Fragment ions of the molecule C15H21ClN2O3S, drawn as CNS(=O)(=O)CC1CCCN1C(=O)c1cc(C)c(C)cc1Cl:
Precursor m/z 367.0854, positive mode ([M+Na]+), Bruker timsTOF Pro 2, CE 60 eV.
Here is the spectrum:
• [77.0376 5] "C6H5+"
• [103.0539 14] "C8H7+"
• [104.0622 3] "C8H8+"
• [139.0309 29] "C8H8Cl+"
• [153.0476 5]
• [167.0263 100] "C9H8ClO+"
• [170.0319 3]
• [250.0974 4]
CCS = 185.1
